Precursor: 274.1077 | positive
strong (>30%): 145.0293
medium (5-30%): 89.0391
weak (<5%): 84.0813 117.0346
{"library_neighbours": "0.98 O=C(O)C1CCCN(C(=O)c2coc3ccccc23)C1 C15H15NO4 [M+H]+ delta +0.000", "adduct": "[M+H]+", "candidate_formulas": "C15H15NO4 (+1.2 ppm), C9H16N5O3P (+4.9 ppm), C10H15F4NO3 (+5.9 ppm); 24 CHNOPSFCl formulas within 10 ppm", "formula": "C15H15NO4", "fragments": "145.0293 C9H5O2+, 89.0391 C7H5+", "groups": "carboxylic acid, amide, benzene ring, piperidine, furan", "smiles": "O=C(O)C1CCCCN1C(=O)c1coc2ccccc12", "instrument": "Bruker timsTOF Pro 2", "collision_energy": "40 eV", "ccs": "159.6"}
